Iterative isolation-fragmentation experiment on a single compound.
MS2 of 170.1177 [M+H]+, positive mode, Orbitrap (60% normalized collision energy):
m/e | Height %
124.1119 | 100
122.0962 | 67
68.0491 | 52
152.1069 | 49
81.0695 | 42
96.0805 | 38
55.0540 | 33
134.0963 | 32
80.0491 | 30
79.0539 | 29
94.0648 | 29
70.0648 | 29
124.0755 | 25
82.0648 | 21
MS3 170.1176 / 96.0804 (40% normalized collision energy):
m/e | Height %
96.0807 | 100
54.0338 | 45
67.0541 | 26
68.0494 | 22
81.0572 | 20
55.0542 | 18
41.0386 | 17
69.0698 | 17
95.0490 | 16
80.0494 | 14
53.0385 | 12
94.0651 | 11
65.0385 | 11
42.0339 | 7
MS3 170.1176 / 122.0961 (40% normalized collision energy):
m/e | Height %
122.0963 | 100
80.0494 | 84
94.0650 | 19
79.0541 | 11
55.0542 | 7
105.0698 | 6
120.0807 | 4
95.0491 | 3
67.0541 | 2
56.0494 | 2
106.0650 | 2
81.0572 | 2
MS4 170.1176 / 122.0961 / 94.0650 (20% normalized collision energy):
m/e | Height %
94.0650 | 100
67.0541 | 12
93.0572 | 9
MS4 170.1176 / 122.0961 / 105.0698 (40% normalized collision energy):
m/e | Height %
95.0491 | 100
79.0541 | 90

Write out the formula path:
C9H16NO2+, minus C3H6O2 gives C6H10N+
C9H16NO2+, minus CH4O2 gives C8H12N+, minus C2H4 gives C6H8N+
C9H16NO2+, minus CH4O2 gives C8H12N+, minus H3N gives C8H9+
Formula: C9H15NO2
Smiles: O=C(O)C1CC2CCCCN2C1
